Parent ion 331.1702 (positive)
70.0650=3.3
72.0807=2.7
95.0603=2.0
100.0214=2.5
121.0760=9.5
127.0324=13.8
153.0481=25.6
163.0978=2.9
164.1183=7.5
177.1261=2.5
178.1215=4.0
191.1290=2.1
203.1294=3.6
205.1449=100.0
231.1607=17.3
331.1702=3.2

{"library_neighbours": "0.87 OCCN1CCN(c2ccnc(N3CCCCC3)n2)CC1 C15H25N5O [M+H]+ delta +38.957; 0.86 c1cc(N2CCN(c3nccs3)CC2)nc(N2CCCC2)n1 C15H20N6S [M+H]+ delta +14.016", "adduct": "[M+H]+", "neutral_mass": "330.1627", "candidate_formulas": "C20H23FO3 (-0.6 ppm), C16H22N6S (+0.8 ppm), C12H27FN2O5S (+1.4 ppm), C15H26F4OS (-3.4 ppm), C17H24F2O4 (-4.1 ppm); 21 CHNOPSFCl formulas within 5 ppm", "formula": "C16H22N6S", "diagnostic_ions": "70.0650 = pyrrolinium (proline/pyrrolidine immonium)", "smiles": "Cc1nc(N2CCCC2)cc(N2CCN(c3nccs3)CC2)n1", "instrument": "Orbitrap ID-X", "collision_energy": "NCE 60"}
